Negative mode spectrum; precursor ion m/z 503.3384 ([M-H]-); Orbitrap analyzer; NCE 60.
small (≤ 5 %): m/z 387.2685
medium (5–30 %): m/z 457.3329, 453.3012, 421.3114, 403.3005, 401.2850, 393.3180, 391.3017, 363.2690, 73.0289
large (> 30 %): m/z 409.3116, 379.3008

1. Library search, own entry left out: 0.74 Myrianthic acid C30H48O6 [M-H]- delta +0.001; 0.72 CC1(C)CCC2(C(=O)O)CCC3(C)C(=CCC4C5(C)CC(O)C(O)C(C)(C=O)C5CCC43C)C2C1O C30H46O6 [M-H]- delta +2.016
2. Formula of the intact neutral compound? C30H48O6
3. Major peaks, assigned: 457.3329 C29H45O4-; 453.3012 C29H41O4-; 421.3114 C29H41O2-; 409.3116 C28H41O2-; 403.3005 C29H39O-; 393.3180 C28H41O-; 391.3017 C28H39O-; 379.3008 C27H39O-
4. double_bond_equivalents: 7
5. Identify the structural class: Triterpenoids
6. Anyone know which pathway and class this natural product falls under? Terpenoids / Triterpenoids
7. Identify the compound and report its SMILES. CC1(C)CCC2(C(=O)O)CCC3(C)C(=CCC4C5(C)CC(O)C(O)C(C)(CO)C5CCC43C)C2C1O
8. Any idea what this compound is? arjungenin
9. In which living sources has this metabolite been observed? Vochysia divergens, Terminalia engleri, Terminalia chebula and others
